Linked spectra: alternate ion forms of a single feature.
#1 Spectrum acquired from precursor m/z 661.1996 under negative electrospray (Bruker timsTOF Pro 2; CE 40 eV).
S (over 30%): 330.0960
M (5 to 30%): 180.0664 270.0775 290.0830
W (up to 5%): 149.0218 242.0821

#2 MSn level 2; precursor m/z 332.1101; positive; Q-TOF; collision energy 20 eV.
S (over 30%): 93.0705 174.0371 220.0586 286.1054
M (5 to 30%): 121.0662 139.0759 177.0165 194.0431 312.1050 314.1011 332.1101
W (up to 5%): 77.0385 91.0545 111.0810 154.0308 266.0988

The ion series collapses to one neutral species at 331.1034 from 661.1996 as [2M-H]-, 331.1028 from 332.1101 as [M+H]+.
Formula	C15H16F3NO4
Fragments	from the [2M-H]- precursor, 330.0960 C15H15F3NO4-, 290.0830 C15H13FNO4-, 270.0775 C15H12NO4-, 180.0664 C9H10NO3-, 149.0218 C6H4F3O-
Smiles	Cc1occ(C(F)(F)F)c1C(=O)NC1CC2CC(C(=O)O)CC21
Name	rac-(1R,5R,6S)-6-[2-methyl-4-(trifluoromethyl)furan-3-amido]bicyclo[3.2.0]heptane-3-carboxylic acid
